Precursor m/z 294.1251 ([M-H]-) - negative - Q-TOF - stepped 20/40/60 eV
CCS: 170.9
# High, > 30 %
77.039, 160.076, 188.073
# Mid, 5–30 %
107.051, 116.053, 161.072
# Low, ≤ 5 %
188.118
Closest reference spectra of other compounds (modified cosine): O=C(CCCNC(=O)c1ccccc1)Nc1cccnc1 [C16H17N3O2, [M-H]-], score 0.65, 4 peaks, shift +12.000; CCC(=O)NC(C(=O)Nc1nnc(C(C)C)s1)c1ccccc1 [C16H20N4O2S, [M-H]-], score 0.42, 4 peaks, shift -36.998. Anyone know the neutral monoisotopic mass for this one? 295.1321. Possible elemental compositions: C17H17N3O2 (+1.0 ppm), C12H20F3N3S (-2.1 ppm), C10H14FN9O (+6.2 ppm); 23 CHNOPSFCl formulas within 10 ppm. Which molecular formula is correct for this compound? C17H17N3O2. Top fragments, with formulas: 188.073 C11H10NO2-, 161.072 C9H9N2O-, 160.076 C10H10NO-, 116.053 C8H6N-, 107.051 C7H7O-, 77.039 C6H5-. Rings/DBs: 11. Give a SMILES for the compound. O=C(NCc1ccncc1)C1CCN1C(=O)c1ccccc1.
